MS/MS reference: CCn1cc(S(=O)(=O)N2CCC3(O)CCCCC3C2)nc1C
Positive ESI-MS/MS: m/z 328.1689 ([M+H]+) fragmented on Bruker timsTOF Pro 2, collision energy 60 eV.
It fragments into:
strong (>30%): 77.0385 [C6H5+] 93.0688 [C7H9+] 108.0809 [C7H10N+] 109.0757 [C6H9N2+] 136.1124 [C9H14N+] 173.0384
medium (5-30%): 91.0539 [C7H7+] 110.0842 [C6H10N2+]
Collision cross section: 180.1
